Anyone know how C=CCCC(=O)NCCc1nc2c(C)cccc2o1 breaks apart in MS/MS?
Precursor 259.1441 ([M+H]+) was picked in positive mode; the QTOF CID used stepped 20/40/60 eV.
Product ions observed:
**dominant, over 30%** 160.0770 [C10H10NO+]
**intermediate, 5 to 30%** 77.0389 [C6H5+] / 107.0496 [C7H7O+] / 117.0579 [C8H7N+]
**minor, up to 5%** 79.0546 / 148.0766 [C9H10NO+] / 259.1450 [C15H19N2O2+]
CCS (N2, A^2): 158.5
